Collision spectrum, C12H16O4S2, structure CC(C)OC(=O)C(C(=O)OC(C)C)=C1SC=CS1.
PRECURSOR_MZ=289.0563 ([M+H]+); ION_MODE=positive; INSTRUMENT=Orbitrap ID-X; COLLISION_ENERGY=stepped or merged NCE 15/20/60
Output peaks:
30-100%	142.962 [C5H3OS2+],170.957 [C6H3O2S2+],186.952 [C6H3O3S2+],228.999 [C9H9O3S2+]
5-30%	70.995,114.967 [C4H3S2+],204.962 [C6H5O4S2+],247.009 [C9H11O4S2+]
